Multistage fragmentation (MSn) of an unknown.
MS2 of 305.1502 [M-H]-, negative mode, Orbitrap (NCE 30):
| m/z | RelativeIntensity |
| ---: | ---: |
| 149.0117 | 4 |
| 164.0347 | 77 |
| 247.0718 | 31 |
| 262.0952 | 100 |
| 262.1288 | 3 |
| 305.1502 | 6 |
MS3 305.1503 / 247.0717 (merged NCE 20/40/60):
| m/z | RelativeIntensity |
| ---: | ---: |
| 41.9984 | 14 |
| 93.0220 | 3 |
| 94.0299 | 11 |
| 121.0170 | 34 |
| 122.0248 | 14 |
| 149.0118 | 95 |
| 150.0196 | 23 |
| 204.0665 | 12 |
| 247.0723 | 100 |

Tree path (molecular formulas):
C16H21N2O4-, minus C4H10 gives C12H11N2O4-
What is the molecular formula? C16H22N2O4
Molecular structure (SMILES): COc1cc(NC(=O)C2CCCC(=O)N2)ccc1OC(C)C
